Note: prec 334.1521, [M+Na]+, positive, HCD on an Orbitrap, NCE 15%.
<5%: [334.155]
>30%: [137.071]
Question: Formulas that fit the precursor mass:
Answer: C10H25N5O4S (+0.5 ppm), C18H21N3O2 (-1.6 ppm), C9H23FN7O2P (-2.0 ppm); 13 CHNOPSFCl formulas within 5 ppm
Question: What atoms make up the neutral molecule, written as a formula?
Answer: C18H21N3O2
Question: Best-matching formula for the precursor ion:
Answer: C18H21N3NaO2+
